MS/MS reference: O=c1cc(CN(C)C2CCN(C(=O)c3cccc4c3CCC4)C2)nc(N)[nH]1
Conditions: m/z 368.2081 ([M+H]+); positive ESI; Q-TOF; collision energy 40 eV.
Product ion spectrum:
{"data": [[96.045,6,"C5H6NO+"],[115.055,6,"C9H7+"],[117.071,21,"C9H9+"],[145.065,100,"C10H9O+"],[155.092,3,"C6H11N4O+"],[179.092,5,"C8H11N4O+"],[214.124,10,"C14H16NO+"],[368.210,3,"C20H26N5O2+"]]}
